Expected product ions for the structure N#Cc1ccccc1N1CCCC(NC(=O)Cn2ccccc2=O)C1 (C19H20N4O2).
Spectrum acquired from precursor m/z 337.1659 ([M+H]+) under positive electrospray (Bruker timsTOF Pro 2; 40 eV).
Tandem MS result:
#1 136.0398 (rel. 100) C7H6NO2+
#2 108.0448 (rel. 91) C6H6NO+
#3 80.0502 (rel. 38) C5H6N+
#4 185.1078 (rel. 16) C12H13N2+
#5 78.0347 (rel. 5) C5H4N+
